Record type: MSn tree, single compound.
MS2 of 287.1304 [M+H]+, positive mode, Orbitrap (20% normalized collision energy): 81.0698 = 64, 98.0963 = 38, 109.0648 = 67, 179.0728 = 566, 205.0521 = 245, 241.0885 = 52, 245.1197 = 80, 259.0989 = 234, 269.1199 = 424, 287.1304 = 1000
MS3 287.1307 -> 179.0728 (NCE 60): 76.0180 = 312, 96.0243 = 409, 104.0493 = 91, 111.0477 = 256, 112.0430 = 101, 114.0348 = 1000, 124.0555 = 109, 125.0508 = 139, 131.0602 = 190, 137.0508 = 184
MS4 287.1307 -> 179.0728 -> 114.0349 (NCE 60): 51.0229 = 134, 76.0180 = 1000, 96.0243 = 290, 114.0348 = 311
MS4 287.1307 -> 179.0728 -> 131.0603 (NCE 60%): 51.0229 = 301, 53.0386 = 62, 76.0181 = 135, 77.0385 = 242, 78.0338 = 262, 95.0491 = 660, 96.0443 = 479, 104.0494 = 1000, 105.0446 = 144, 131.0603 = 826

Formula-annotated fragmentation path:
C15H16FN4O+ -(C7H8O)-> C8H8FN4+ -(FHN2)-> C8H7N2+
Formula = C15H15FN4O
Smiles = O=C(Nc1ccn(-c2ncccc2F)n1)C1CC12CCC2
